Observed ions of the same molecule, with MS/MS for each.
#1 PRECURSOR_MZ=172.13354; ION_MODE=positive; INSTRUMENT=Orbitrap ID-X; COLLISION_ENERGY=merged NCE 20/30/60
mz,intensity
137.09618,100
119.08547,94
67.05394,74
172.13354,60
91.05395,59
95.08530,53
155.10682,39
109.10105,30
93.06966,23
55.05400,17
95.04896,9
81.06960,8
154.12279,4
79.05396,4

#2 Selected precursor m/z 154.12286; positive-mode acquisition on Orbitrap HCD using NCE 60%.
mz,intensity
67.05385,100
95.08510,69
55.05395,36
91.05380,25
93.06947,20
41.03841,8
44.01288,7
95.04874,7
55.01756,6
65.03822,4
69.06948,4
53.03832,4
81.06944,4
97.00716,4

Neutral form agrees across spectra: 171.1263 from 172.13354 as [M+H]+; 171.1261 from 154.12286 as [M+H-H2O]+.
Deduce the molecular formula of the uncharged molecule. C9H17NO2. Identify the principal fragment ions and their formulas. from the [M+H-H2O]+ precursor, 95.08510 C7H11+; 93.06947 C7H9+; 91.05380 C7H7+; 67.05385 C5H7+; 55.05395 C4H7+. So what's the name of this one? 3-(2-aminocyclohexyl)propanoic acid. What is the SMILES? NC1CCCCC1CCC(=O)O.
